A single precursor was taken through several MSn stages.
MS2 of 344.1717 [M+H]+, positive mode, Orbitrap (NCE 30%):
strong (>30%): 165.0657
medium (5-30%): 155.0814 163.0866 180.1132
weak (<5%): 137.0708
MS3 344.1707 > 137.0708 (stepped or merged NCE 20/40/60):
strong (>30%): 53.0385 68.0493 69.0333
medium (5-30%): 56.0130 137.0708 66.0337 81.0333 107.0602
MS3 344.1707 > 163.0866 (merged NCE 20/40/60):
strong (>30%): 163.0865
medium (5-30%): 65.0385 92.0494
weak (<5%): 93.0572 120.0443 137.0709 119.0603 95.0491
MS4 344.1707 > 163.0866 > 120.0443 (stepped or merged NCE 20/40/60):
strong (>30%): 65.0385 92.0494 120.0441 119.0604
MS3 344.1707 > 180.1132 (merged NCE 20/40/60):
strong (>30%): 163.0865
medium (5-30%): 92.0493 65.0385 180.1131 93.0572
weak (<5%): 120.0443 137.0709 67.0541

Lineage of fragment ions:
C17H22N5O3+ -(C10H13N3O2)-> C7H9N2O+
C17H22N5O3+ -(C8H11N3O2)-> C9H11N2O+ -(C2H5N)-> C7H6NO+
C17H22N5O3+ -(C8H8N2O2)-> C9H14N3O+
{"formula": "C17H21N5O3", "smiles": "Cc1c(C)ncn(CC(=O)NCCn2nc(C3CC3)ccc2=O)c1=O"}
